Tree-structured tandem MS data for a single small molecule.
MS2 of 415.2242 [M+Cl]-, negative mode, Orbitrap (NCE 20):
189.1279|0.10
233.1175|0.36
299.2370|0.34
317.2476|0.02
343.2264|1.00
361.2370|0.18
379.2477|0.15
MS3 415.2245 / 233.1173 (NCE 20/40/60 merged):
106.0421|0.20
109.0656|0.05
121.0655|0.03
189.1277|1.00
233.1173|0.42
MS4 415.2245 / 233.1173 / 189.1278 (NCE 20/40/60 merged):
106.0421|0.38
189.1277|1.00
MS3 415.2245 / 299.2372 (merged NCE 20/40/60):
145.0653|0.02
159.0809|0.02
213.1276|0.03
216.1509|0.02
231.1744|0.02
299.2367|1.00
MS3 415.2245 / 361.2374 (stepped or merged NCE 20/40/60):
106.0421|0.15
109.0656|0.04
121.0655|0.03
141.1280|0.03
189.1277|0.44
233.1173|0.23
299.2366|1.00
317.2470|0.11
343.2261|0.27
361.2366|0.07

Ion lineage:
C22H36ClO5-, minus C8H19ClO2 gives C14H17O3-, minus CO2 gives C13H17O-
C22H36ClO5-, minus CH5ClO4 gives C21H31O-
C22H36ClO5-, minus ClH3O gives C22H33O4-
formula	C22H36O5
smiles	CCCCC(C)CC(O)C=CC1C(O)CC(=O)C1CCCCC=CC(=O)O
name	Limaprost
